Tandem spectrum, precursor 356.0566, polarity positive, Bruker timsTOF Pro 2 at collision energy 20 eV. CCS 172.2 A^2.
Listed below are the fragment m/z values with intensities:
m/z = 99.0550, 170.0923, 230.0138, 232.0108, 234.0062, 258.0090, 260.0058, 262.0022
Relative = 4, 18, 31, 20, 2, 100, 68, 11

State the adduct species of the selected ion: [M+H]+. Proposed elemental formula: C15H15Cl2N3O3. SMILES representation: Cc1cc(NC(=O)CN(C)C(=O)Cc2ccc(Cl)c(Cl)c2)no1.
